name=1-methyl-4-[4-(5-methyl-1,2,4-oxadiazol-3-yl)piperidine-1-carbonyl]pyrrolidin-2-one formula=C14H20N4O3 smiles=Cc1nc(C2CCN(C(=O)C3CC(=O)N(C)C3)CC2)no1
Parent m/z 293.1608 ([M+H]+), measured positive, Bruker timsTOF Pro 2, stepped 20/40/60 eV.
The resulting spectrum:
82.0651	78	C5H8N+
98.0620	99	C5H8NO+
109.0762	106	C6H9N2+
126.1027	160	C6H12N3+
152.0826	35	C7H10N3O+
168.1138	262	C8H14N3O+
180.1142	42	C9H14N3O+
194.0926	24	C9H12N3O2+
222.1239	119	C11H16N3O2+
250.1191	999	C12H16N3O3+
293.1612	458	C14H21N4O3+
